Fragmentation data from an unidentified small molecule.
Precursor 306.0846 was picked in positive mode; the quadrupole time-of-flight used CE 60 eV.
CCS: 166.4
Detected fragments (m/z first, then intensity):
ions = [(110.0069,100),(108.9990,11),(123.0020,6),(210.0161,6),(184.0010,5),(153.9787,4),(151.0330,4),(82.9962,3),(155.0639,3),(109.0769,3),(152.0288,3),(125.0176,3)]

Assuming [M+H]+, what neutral mass results? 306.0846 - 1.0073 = 305.0773 Da.
With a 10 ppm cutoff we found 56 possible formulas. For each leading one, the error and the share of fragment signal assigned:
C13H15N5S2 +1.4 ppm, 100%
C10H16FN5OS2 -2.3 ppm, 100%
C12H17ClFN3OS +2.7 ppm, 100%
C11H17FN3O2PS +3.3 ppm, 100%
C10H13F2N5O2S +5.0 ppm, 100%
Result: C13H15N5S2 (+1.4 ppm, RDBE 9). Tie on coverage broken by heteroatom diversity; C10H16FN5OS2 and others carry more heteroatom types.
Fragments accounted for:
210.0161 C8H8N3S2+, loss of C5H8N2
184.0010 C6H6N3S2+, loss of C7H10N2
155.0639 C7H11N2S+, loss of C6H5N3S
152.0288 C6H6N3S+, loss of C7H10N2S
109.0769 C6H9N2+, loss of C7H7N3S2
82.9962 C4H3S+, loss of C9H13N5S
Explained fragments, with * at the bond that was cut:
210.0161 *CCSc1nnc(-c2cccs2)[nH]1
184.0010 *Sc1nnc(-c2cccs2)[nH]1
155.0639 *SCCn1nc(C)cc1C
152.0288 *c1nnc(-c2cccs2)[nH]1
The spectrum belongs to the C13H15N5S2 compound Cc1cc(C)n(CCSc2nnc(-c3cccs3)[nH]2)n1.
